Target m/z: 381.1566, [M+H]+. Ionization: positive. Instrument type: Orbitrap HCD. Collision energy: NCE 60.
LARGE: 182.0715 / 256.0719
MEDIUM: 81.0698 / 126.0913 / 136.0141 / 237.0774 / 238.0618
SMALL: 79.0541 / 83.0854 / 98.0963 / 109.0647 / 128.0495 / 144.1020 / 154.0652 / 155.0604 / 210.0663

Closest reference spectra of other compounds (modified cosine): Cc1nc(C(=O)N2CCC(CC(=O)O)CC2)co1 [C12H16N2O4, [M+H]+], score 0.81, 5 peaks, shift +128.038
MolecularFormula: C20H20N4O4
Assigned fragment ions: 182.0715 C11H8N3+; 126.0913 C7H12NO+; 81.0698 C6H9+
Identify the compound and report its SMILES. O=C(NC1CCCCC1C(=O)O)c1c[nH]n2c(=O)cc(-c3ccccc3)nc12
